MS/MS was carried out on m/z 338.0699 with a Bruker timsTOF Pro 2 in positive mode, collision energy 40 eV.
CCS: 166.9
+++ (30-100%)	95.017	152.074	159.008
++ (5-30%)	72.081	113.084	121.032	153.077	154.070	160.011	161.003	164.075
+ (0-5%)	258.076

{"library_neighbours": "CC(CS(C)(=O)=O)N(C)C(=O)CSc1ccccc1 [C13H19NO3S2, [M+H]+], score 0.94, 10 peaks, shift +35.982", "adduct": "[M+H]+", "candidate_formulas": "C10H10F3N5O5 (-2.3 ppm), C13H17F2NO3S2 (+2.5 ppm), C12H13F2NO8 (+5.0 ppm); 95 CHNOPSFCl formulas within 10 ppm", "formula": "C13H17F2NO3S2", "precursor_ion": "C13H18F2NO3S2+", "smiles": "c1cc(SCC(=O)N(C)C(C)CS(C)(=O)=O)cc(F)c1F"}
